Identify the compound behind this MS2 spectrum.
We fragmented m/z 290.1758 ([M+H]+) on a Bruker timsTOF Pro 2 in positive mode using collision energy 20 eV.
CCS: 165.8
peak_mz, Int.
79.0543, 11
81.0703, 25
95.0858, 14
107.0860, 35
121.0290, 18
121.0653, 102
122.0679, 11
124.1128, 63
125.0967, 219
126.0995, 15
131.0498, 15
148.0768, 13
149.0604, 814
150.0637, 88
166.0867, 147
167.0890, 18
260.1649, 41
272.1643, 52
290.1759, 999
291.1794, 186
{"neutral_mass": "289.1678", "precursor_ion": "C17H24NO3+", "fragments": "166.0867 C9H12NO2+; 149.0604 C9H9O2+; 125.0967 C8H13O+", "formula": "C17H23NO3", "rdbe": "7", "groups": "amide; benzene ring", "smiles": "CCOc1ccccc1C(=O)NC1(C)CCOC1C1CC1"}
